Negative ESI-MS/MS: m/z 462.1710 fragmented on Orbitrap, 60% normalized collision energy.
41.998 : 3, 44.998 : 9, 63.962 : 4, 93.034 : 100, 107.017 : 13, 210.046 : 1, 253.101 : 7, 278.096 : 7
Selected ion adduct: [M+HCOO]-
What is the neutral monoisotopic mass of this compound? 417.1722
Chemical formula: C21H27N3O4S
Loss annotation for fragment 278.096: C9H12O4
Putative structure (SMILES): CCCS(=O)(=O)N1CCc2ccc(NC(=O)NCCOc3ccccc3)cc2C1
